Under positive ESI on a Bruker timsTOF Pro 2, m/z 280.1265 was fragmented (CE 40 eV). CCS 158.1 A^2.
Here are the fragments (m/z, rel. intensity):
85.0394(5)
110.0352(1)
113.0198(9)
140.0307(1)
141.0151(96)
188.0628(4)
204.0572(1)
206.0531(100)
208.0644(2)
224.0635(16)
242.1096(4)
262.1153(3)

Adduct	[M+H]+
Precursor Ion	C14H16F2N3O+
Formula	C14H15F2N3O
Smiles	CC(C)Cn1ccnc1NC(=O)c1cc(F)ccc1F
